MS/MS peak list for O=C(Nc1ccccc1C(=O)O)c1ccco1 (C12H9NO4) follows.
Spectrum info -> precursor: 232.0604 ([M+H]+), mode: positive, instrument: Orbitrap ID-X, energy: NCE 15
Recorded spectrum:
# +++ (above 30% of base peak)
120.044, 214.050
# ++ (5-30%)
95.012, 146.023
# + (below 5%)
232.061
